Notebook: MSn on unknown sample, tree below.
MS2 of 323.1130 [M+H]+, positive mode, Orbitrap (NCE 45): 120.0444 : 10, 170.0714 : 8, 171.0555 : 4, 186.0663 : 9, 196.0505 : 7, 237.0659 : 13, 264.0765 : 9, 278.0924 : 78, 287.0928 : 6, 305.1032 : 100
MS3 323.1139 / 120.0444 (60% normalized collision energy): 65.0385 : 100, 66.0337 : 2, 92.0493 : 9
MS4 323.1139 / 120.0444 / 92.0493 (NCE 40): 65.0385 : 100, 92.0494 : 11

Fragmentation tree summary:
C17H15N4O3+, minus C10H9N3O2 gives C7H6NO+, minus CO gives C6H6N+
{"formula": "C17H14N4O3", "name": "4-anilinopyrimidine 8c", "smiles": "O=C(O)c1ccccc1Nc1ccnc(Nc2cccc(O)c2)n1"}
